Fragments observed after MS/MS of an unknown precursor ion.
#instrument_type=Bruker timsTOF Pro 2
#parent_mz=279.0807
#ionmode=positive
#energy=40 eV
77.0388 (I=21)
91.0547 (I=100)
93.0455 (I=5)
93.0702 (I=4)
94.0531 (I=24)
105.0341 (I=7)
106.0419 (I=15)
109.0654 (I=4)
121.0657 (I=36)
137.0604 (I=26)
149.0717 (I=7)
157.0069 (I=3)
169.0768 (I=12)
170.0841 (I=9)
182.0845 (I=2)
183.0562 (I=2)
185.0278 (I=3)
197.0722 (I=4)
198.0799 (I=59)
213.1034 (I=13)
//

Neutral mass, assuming [M+H]+: 279.0807 - 1.0073 = 278.0734 Da.
43 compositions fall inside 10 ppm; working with C13H14N2O3S (+3.3 ppm; RDBE 8).
Annotated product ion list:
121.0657 C8H9O+, loss of C5H6N2O2S
109.0654 C7H9O+, loss of C6H6N2O2S
106.0419 C7H6O+, loss of C6H9N2O2S
105.0341 C7H5O+, loss of C6H10N2O2S
94.0531 C5H6N2+, loss of C8H9O3S
93.0702 C7H9+, loss of C6H6N2O3S
93.0455 C5H5N2+, loss of C8H10O3S
91.0547 C7H7+, loss of C6H8N2O3S
77.0388 C6H5+, loss of C7H10N2O3S; phenyl
Fragment-to-structure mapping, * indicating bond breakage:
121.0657 *c1ccc(OC)c(C)c1
94.0531 *Nc1ccccn1
93.0702 *c1ccc(*)c(C)c1
93.0455 *Nc1ccccn1
Taken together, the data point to COc1ccc(S(=O)(=O)Nc2ccccn2)cc1C (C13H14N2O3S).
